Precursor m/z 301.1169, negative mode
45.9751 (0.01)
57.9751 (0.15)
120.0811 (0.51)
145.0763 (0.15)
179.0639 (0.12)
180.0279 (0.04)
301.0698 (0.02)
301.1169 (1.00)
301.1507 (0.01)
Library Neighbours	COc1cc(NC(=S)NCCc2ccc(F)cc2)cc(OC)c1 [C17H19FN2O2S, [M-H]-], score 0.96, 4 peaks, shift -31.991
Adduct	[M-H]-
Formula	C17H19FN2S
Precursor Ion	C17H18FN2S-
Smiles	Cc1ccc(C)c(NC(=S)NCCc2ccc(F)cc2)c1
Name	1-(2,5-dimethylphenyl)-3-[2-(4-fluorophenyl)ethyl]thiourea
Instrument	Orbitrap ID-X
Collision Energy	stepped or merged NCE 15/20/30/60
